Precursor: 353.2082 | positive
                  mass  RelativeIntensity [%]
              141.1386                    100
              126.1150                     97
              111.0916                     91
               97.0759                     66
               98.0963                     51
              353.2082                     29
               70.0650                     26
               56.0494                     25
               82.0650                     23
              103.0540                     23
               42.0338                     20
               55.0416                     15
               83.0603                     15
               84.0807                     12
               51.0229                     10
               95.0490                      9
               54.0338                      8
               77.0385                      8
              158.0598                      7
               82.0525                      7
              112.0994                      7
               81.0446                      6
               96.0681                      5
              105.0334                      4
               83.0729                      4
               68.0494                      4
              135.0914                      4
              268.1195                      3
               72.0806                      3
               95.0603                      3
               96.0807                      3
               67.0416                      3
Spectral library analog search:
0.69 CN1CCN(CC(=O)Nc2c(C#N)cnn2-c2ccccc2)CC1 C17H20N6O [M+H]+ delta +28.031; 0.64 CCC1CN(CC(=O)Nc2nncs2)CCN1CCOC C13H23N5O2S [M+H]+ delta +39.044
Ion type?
[M+H]+
Which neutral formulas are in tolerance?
C19H24N6O (-0.7 ppm), C11H28N8O3S (+1.2 ppm), C18H34ClFOS (+1.8 ppm), C17H33ClO5 (-2.1 ppm), C16H33FN2OS2 (-2.6 ppm); 19 CHNOPSFCl formulas within 5 ppm
What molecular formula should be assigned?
C19H24N6O
Proposed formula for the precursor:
C19H25N6O+
Candidate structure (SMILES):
CCN1CCN(Cc2nc3c(cnn3-c3ccccc3)c(=O)[nH]2)CC1C
MS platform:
Orbitrap ID-X, MSn scans merged into one pseudo-MS2
Which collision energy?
stepped or merged NCE 20/40/45/60
